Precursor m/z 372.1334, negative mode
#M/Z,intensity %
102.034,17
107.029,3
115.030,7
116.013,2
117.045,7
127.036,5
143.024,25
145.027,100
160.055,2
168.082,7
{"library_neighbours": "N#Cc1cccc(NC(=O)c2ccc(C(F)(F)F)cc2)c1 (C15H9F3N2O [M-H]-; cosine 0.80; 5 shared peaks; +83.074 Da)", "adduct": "[M-H]-", "candidate_formulas": "C20H18F3N3O (+1.3 ppm), C17H19F4N3O2 (-1.8 ppm), C10H25ClN7O4P (+3.4 ppm), C23H17F2N3 (+4.3 ppm); 87 CHNOPSFCl formulas within 10 ppm", "formula": "C20H18F3N3O", "fragments": "145.027 C7H4F3-; 143.024 C8H3N2O-; 117.045 C7H5N2-; 115.030 C7H3N2-; 102.034 C7H4N-", "smiles": "N#Cc1ccc(NC(=O)N2CCCCC2c2cccc(C(F)(F)F)c2)cc1", "instrument": "Bruker timsTOF Pro 2", "collision_energy": "60 eV", "ccs": "202.0"}
